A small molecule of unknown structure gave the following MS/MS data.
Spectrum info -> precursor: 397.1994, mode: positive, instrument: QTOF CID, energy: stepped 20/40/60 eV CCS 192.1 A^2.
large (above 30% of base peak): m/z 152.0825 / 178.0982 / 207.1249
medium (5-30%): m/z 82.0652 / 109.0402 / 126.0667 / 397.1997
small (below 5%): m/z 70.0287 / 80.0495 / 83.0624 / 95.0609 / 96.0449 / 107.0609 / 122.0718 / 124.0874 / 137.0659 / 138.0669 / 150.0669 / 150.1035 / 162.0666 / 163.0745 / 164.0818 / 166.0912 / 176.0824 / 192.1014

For [M+H]+ the neutral molecule weighs 397.1994 - 1.0073 = 396.1921.
Taking C20H24N6O3 from the 84 candidates at 10 ppm (+2.9 ppm error, RDBE 12).
Identify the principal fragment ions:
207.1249 C10H15N4O+, loss of C10H10N2O2
178.0982 C9H12N3O+, loss of C11H13N3O2
152.0825 C7H10N3O+, loss of C13H15N3O2
150.0669 C7H8N3O+, loss of C13H17N3O2
126.0667 C5H8N3O+, loss of C15H17N3O2
109.0402 C5H5N2O+, loss of C15H20N4O2
82.0652 C5H8N+, loss of C15H17N5O3
Observed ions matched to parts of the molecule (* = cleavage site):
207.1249 *CN1CCN(c2nccc(OC)n2)CC1
178.0982 *CCN(CC*)c1nccc(OC)n1
126.0667 *N(*)c1nccc(OC)n1
109.0402 *c1nccc(OC)n1
Annotation: CCOc1ccc(-c2noc(CN3CCN(c4nccc(OC)n4)CC3)n2)cc1, C20H24N6O3
